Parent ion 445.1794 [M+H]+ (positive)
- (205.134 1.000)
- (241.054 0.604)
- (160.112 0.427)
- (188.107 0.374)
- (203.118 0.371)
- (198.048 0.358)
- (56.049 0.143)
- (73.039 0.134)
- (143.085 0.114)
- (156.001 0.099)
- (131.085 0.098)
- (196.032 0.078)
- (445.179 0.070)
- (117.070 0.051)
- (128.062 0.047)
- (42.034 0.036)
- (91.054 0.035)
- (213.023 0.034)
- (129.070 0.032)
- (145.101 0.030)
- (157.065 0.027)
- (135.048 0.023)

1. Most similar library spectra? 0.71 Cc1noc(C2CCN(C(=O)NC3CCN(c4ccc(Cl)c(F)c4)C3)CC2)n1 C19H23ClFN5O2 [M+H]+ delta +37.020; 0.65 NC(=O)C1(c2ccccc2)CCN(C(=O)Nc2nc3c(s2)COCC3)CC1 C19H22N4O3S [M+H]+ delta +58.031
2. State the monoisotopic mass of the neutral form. 444.1728
3. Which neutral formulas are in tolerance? C14H30FN6O5PS (+0.3 ppm), C23H26ClFN4O2 (-1.6 ppm), C20H26F2N2O7 (+3.0 ppm); 104 CHNOPSFCl formulas within 5 ppm
4. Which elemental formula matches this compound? C23H26ClFN4O2
5. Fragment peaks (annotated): 241.054 C11H11ClFN2O+; 205.134 C12H17N2O+; 203.118 C12H15N2O+; 198.048 C10H10ClFN+; 188.107 C12H14NO+; 160.112 C11H14N+; 73.039 C2H5N2O+; 56.049 C3H6N+
6. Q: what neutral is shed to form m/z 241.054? C12H16N2O
7. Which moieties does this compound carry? amide, aniline nitrogen, urea, benzene ring, piperidine, pyrrolidine, aryl fluoride
8. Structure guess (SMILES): NC(=O)C1(c2ccccc2)CCN(C(=O)NC2CCN(c3ccc(Cl)c(F)c3)C2)CC1
9. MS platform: Orbitrap ID-X
10. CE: stepped or merged NCE 20/30/60
